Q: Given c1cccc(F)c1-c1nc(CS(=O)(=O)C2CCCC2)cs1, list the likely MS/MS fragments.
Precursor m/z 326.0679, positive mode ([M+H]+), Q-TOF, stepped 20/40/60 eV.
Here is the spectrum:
Major (30-100%): 192.0286 193.0360 326.0681
Moderate (5-30%): 70.9964 122.0410
Minor (0-5%): 102.0350 258.0057
